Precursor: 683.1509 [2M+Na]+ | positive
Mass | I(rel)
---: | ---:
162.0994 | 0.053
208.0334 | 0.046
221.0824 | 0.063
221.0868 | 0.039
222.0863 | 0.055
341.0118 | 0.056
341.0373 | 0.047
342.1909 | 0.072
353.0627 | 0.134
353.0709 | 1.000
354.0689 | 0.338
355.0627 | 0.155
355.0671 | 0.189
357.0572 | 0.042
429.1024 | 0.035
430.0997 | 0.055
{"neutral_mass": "330.0805", "formula": "C14H19ClN2O3S", "rdbe": "6", "instrument": "Bruker timsTOF Pro 2", "collision_energy": "40 eV"}
